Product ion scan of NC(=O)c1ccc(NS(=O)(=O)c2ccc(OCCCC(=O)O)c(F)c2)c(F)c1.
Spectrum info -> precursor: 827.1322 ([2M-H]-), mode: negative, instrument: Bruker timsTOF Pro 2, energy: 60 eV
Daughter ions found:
152.0393 | 0.06; 327.0257 | 1.00
Ion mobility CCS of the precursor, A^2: 255.0
